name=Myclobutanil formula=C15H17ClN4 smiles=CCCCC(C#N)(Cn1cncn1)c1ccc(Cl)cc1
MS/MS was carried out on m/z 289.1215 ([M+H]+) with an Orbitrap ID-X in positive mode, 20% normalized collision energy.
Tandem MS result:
- over 30%: 70.0397 [C2H4N3+],289.1220 [C15H18ClN4+]
- 5 to 30%: 125.0150 [C7H6Cl+]
- up to 5%: 220.0890 [C13H15ClN+]
